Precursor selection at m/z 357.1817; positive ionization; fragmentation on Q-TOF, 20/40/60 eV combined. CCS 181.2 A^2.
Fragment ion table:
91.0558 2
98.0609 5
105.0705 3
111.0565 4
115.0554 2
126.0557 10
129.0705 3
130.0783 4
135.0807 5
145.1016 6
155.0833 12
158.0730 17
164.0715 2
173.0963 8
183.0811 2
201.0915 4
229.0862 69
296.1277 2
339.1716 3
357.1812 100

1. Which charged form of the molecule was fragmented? [M+H]+
2. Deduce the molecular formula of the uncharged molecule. C20H24N2O4
3. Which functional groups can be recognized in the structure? amide, secondary amine, benzene ring, morpholine, pyrrolidine, furan
4. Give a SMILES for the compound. Cc1ccc(OCc2ccc(C(=O)N3CCOC4CNCC43)o2)c(C)c1
